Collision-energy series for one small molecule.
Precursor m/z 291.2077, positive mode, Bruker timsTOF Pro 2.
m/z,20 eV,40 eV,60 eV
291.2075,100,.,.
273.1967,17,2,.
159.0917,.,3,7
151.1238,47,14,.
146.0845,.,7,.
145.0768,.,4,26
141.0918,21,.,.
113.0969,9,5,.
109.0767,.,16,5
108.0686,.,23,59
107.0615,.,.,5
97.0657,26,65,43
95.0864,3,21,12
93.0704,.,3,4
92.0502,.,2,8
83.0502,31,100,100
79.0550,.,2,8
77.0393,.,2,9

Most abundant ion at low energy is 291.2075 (C17H27N2O2+); at high energy it is 83.0502 (C5H7O+).
- Note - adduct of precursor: [M+H]+
- Write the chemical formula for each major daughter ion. 273.1967 C17H25N2O+; 151.1238 C9H15N2+; 145.0768 C9H9N2+; 141.0918 C8H13O2+; 109.0767 C6H9N2+; 108.0686 C6H8N2+; 97.0657 C6H9O+; 95.0864 C7H11+
- Give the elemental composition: C17H26N2O2
- Proposed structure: C1COCCC1C(C)C(=O)Nc1ccccc1NCCC
- Name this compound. 2-(oxan-4-yl)-N-[2-(propylamino)phenyl]propanamide
